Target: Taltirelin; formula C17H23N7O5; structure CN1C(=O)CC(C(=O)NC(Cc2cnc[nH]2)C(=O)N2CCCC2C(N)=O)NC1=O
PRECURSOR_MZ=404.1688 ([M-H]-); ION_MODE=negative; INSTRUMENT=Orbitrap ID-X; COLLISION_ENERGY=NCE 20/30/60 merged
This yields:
strong (>30%): 108.0563 113.0717 135.0672 136.0512 179.0569 250.1300 293.1356
medium (5-30%): 41.9981 67.0297 81.0454 152.0826 167.0458 203.0931 232.1196 233.1035 246.0987 247.0827 290.0884 361.1613 404.1673
